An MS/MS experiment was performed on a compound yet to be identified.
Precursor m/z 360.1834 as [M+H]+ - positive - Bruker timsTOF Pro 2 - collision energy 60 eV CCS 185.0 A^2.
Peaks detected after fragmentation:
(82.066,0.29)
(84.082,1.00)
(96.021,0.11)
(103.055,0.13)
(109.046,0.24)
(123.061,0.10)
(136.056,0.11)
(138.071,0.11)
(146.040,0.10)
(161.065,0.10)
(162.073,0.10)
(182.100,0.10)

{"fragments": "109.046 C7H6F+; 84.082 C5H10N+; 82.066 C5H8N+", "diagnostic_ions": "109.046 = fluorobenzyl; 84.082 = tetrahydropyridinium (piperidine type)", "formula": "C18H22FN5O2", "rdbe": "10", "groups": "amide; secondary amine; benzene ring; piperidine; morpholine; aryl fluoride", "smiles": "O=C(c1cn(C2CCNCC2)nn1)N1CCOC(c2ccccc2F)C1"}
